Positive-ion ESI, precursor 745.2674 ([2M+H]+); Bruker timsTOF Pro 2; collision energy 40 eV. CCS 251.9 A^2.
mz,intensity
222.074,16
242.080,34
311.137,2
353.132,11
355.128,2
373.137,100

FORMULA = C17H19F3N2O4
PRECURSOR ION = C34H39F6N4O8+
FRAGMENTS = 373.137 C17H20F3N2O4+
GROUPS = carboxylic acid; amide; lactam; benzene ring; trifluoromethyl
SMILES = CC(C)(C(=O)O)C(=O)NC1CC(=O)N(Cc2ccccc2C(F)(F)F)C1
